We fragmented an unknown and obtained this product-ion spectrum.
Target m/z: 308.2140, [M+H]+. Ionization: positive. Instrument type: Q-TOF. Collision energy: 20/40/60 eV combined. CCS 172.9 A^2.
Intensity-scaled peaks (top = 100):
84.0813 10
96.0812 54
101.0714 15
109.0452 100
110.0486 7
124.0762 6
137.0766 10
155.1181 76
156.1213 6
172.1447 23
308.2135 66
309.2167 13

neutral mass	307.2060
precursor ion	C17H27FN3O+
fragments	172.1447 C8H18N3O+, 155.1181 C8H15N2O+, 109.0452 C7H6F+, 101.0714 C4H9N2O+, 96.0812 C6H10N+
formula	C17H26FN3O
rdbe	6
smiles	CCC(NC1CCN(CC(=O)NC)CC1)c1cccc(F)c1
